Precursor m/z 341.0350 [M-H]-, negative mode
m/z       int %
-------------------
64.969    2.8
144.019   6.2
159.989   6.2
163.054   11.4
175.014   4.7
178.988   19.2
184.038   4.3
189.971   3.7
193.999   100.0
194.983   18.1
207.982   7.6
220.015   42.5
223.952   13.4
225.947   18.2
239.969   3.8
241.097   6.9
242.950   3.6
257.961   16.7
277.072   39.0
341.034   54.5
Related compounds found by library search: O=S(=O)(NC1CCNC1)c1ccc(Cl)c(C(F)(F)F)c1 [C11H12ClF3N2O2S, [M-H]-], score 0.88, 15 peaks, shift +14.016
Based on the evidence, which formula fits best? C12H14ClF3N2O2S
Can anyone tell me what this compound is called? 4-chloro-N-(piperidin-4-yl)-3-(trifluoromethyl)benzene-1-sulfonamide
Can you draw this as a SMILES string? O=S(=O)(NC1CCNCC1)c1ccc(Cl)c(C(F)(F)F)c1
Which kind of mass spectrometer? Bruker timsTOF Pro 2
Collision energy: 40 eV
CCS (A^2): 169.4
